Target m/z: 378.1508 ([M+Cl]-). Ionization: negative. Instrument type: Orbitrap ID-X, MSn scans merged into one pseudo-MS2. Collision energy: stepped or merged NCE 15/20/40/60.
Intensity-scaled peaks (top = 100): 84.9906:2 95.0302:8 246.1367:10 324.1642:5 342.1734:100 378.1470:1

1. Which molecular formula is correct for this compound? C18H22FN5O
2. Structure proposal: Cc1nc(N2CCN(C)CC2)nc(C)c1NC(=O)c1cccc(F)c1
